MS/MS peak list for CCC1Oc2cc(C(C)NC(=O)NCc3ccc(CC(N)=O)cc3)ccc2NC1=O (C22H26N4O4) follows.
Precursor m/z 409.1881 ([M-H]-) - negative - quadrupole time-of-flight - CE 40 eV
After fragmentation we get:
strong (>30%): 202.0875 [C12H12NO2-] 219.1142 [C12H15N2O2-] 262.1205 [C13H16N3O3-] 366.1850 [C21H24N3O3-]
medium (5-30%): 134.0611 [C8H8NO-] 151.0873 [C8H11N2O-] 174.0921 [C11H12NO-] 191.1192 [C11H15N2O-]
CCS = 194.7
